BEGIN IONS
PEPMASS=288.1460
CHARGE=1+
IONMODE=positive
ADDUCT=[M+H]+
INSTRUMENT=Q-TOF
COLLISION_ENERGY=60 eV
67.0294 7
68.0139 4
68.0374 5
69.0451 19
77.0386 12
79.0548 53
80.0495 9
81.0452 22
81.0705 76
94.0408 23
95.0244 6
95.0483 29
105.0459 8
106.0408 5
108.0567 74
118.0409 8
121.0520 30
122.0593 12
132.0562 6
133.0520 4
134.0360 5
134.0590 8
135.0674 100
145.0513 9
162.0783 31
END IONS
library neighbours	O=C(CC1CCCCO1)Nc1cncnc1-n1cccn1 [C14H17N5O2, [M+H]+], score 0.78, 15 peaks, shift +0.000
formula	C14H17N5O2
smiles	CCC1CCC(C(=O)Nc2cncnc2-n2cccn2)O1
